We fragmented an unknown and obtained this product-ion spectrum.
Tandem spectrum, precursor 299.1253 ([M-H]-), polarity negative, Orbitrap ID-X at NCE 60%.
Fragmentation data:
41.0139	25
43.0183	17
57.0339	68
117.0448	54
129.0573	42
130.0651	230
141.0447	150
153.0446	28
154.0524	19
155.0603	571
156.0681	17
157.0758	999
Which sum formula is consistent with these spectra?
C14H16N6O2
Proposed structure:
CC1=C(C(=O)OC(C)C)C(c2cccnc2)n2nnnc2N1
